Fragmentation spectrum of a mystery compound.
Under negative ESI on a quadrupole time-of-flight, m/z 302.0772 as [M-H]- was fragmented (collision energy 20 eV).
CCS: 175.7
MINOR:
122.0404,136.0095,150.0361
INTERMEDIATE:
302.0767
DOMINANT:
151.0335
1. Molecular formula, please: C15H14FN3OS
2. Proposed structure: Cc1nn(C)c2sc(C(=O)NCc3ccc(F)cc3)cc12
